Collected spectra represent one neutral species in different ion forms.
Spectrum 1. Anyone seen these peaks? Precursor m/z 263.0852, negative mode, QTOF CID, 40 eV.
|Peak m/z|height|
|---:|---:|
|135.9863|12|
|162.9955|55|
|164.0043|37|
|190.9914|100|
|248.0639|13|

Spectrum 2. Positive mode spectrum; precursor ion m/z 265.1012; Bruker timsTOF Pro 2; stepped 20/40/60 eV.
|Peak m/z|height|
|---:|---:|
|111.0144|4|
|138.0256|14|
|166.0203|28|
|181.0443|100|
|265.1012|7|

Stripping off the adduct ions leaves 264.0925 from 263.0852 as [M-H]-, 264.0939 from 265.1012 as [M+H]+.
1. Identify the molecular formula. C13H16N2O2S
2. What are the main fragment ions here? from the [M-H]- precursor, 248.0639 C12H12N2O2S-, 190.9914 C8H3N2O2S-, 164.0043 C7H4N2OS-, 162.9955 C7H3N2OS-
3. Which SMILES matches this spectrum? COc1ccc2nc(NC(=O)CC(C)C)sc2c1
